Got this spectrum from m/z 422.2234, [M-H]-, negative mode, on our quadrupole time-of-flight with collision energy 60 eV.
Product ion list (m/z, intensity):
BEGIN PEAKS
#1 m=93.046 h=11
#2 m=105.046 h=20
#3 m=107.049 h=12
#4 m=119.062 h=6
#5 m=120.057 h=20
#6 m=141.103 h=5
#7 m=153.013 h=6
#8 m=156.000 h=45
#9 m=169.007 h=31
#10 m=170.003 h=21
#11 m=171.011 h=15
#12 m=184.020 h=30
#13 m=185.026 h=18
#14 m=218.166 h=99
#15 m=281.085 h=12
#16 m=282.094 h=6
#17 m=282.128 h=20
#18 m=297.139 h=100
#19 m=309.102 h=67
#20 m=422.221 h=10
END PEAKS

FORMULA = C20H33N5O3S
SMILES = N(CCN1CCC(C)CC1)c1ccc(S(=O)(=O)NCCC2CC(=O)N(C)C2)cn1
